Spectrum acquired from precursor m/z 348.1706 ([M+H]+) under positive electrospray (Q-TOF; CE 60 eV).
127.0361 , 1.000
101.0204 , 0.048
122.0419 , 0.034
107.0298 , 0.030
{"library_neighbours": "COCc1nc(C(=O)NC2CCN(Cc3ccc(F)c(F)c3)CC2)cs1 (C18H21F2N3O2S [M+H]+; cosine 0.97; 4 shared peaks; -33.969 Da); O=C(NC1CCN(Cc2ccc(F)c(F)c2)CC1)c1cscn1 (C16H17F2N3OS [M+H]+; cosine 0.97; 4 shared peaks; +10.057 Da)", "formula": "C16H21F4N3O", "fragments": "122.0419 C4H6F2NO+, 107.0298 C4H5F2O+", "smiles": "CN(CC(F)F)C(=O)NC1CCN(Cc2ccc(F)c(F)c2)CC1"}
